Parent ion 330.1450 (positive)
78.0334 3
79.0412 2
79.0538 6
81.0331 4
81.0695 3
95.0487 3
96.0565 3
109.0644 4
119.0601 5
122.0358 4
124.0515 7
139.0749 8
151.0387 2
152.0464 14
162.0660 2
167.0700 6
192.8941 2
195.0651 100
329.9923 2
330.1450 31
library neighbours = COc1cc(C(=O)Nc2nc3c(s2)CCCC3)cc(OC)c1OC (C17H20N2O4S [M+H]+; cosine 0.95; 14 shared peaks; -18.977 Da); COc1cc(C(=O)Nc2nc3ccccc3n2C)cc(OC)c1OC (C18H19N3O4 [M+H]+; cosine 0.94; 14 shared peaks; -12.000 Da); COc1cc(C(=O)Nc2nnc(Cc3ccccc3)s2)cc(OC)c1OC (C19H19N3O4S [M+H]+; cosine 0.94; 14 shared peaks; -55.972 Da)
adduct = [M+H]+
formula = C17H19N3O4
fragments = 195.0651 C10H11O4+, 167.0700 C9H11O3+, 139.0749 C8H11O2+
groups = amide, methoxy, benzene ring, pyridine
smiles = COc1cc(C(=O)NN=C(C)c2cccnc2)cc(OC)c1OC
instrument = Orbitrap ID-X
collision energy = merged NCE 20/30/60
